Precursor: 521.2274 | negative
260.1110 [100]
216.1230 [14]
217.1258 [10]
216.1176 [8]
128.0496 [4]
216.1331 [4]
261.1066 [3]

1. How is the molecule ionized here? [2M-H]-
2. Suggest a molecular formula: C12H17F2NO3
3. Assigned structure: O=C(O)C1CCCN(C(=O)C2(C(F)F)CCC2)C1
4. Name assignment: 1-[1-(difluoromethyl)cyclobutanecarbonyl]piperidine-3-carboxylic acid
5. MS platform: Bruker timsTOF Pro 2
6. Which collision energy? 40 eV
7. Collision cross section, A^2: 218.4
